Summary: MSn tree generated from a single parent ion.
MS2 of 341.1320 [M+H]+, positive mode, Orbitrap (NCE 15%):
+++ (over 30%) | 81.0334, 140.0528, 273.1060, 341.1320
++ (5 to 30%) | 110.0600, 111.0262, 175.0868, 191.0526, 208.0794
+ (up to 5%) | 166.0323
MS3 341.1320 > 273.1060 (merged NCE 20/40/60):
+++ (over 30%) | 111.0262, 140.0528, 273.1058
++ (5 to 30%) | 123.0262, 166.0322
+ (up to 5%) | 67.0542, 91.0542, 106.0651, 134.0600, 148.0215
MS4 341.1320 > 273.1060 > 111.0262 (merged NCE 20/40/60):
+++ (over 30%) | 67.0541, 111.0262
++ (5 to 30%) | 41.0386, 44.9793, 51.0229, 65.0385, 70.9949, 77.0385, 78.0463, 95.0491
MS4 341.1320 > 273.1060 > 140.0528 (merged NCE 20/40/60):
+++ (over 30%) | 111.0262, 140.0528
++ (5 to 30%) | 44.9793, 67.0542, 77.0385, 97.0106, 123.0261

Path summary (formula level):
C19H21N2O2S+ -(C4H4O)-> C15H17N2OS+ -(C9H10N2O)-> C6H7S+
C19H21N2O2S+ -(C4H4O)-> C15H17N2OS+ -(C8H7NO)-> C7H10NS+
Which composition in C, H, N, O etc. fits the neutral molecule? C19H20N2O2S
Structure, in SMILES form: c1(C)ccccc1NC(=O)N(CCc1cccs1)Cc1ccco1
